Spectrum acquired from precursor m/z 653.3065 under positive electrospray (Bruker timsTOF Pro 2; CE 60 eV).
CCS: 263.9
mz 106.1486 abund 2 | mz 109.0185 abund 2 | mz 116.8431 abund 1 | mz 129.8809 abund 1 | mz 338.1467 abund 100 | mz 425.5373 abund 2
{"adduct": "[2M+Na]+", "formula": "C17H21N3O3", "smiles": "Cn1cc(C2OCCC2C(=O)NC2CCCc3occc32)cn1"}
